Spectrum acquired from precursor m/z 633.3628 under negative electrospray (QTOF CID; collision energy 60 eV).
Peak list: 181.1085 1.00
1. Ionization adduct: [2M-H]-
2. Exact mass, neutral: 317.1852
3. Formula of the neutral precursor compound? C16H23N5O2
4. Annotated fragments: 181.1085 C8H13N4O-
5. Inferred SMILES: CCCc1[nH]ccc1C(=O)N(C)CC1OCCC1c1ncn[nH]1
6. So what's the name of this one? N-methyl-2-propyl-N-{[(2S,3S)-3-(1H-1,2,4-triazol-5-yl)oxolan-2-yl]methyl}-1H-pyrrole-3-carboxamide
